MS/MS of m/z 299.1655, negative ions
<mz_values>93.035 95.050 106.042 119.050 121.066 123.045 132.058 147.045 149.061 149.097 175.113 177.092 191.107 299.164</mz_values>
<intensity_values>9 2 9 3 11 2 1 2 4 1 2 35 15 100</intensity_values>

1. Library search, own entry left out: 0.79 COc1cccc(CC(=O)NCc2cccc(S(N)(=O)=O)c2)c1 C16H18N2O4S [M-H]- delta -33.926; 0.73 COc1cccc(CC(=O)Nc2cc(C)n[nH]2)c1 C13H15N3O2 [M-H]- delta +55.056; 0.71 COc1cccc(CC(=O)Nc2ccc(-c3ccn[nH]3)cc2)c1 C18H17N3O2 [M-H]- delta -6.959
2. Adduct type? [M-H]-
3. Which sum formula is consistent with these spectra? C19H24O3
4. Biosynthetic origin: Shikimates and Phenylpropanoids / Diarylheptanoids
5. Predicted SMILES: Oc1ccc(CCCCC(O)CCc2ccc(O)cc2)cc1
6. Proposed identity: (+)-Centrolobol
7. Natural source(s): Parthenocissus tricuspidata, Acer maximowiczianum, Centrolobium tomentosum, among others
8. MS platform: Orbitrap ID-X, MSn scans merged into one pseudo-MS2
9. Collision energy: stepped or merged NCE 20/40/45/60
